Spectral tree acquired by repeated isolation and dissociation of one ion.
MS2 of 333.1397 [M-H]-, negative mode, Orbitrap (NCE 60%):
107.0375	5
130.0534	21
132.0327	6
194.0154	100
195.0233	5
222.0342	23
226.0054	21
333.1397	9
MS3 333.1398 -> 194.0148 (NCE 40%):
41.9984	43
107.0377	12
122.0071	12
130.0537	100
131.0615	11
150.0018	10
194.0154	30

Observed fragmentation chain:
C16H21N4O2S- -(C8H15N2)-> C8H6N2O2S-
Q: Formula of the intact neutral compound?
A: C16H22N4O2S
Q: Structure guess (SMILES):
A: O=S1(=O)N=C(CN2CCN(CC3CC3)CC2)Nc2ccccc21
